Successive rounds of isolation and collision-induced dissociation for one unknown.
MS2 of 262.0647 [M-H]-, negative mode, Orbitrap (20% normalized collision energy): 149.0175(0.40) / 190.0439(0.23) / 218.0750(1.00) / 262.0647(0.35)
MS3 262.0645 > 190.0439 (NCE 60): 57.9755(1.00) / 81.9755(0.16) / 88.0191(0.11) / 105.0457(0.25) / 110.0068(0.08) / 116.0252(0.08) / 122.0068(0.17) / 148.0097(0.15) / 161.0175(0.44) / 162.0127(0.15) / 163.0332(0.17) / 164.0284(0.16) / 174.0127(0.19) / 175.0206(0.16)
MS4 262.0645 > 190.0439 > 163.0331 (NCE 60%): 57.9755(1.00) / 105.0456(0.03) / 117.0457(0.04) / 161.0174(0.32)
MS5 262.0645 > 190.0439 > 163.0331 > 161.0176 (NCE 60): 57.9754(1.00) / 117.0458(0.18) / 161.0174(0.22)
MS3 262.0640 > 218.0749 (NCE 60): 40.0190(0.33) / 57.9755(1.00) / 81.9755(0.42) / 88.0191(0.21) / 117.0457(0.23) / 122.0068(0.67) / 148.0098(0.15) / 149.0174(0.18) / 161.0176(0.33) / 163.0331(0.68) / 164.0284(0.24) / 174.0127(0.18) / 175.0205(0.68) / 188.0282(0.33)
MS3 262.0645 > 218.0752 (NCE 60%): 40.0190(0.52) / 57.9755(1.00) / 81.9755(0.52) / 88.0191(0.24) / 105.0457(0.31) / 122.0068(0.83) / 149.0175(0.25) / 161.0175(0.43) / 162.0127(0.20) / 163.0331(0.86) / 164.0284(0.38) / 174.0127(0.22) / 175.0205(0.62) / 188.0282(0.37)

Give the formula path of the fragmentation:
C12H12N3O2S- -(C3H4O2)-> C9H8N3S- -(CHN)-> C8H7N2S- -(H2)-> C8H5N2S-
C12H12N3O2S- -(CO2)-> C11H12N3S-
C12H12N3O2S- -(CO2)-> C11H12N3S-
Which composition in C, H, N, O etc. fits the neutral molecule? C12H13N3O2S. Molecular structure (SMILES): Cc1cc2c(N3CCCC3C(=O)O)ncnc2s1. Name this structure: 1-{6-methylthieno[2,3-d]pyrimidin-4-yl}pyrrolidine-2-carboxylic acid.
